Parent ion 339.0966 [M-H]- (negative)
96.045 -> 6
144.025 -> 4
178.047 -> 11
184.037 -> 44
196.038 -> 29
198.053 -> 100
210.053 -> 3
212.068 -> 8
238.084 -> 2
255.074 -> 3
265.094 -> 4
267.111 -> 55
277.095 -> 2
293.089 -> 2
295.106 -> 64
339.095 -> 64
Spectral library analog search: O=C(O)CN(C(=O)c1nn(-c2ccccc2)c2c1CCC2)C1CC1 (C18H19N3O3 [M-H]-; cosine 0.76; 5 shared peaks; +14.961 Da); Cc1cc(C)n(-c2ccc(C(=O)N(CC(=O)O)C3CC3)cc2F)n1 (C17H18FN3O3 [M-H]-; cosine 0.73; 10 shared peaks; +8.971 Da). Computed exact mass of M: 340.1035. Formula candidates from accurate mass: C16H15F3N2O3 (+1.2 ppm), C13H20Cl2F2N4 (+1.7 ppm), C14H17F5N2S (+1.8 ppm), C13H16N4O7 (+5.8 ppm), C13H24O6S2 (+7.2 ppm); 89 CHNOPSFCl formulas within 10 ppm. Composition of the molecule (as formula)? C16H15F3N2O3. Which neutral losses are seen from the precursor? CO2 (carbon dioxide) to 295.106. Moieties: carboxylic acid; amide; benzene ring; indole; trifluoromethyl. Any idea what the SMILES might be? Cn1c(C(=O)N(CC(=O)O)C2CC2)cc2cc(C(F)(F)F)ccc21. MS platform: Bruker timsTOF Pro 2. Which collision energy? stepped 20/40/60 eV. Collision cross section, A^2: 177.9.
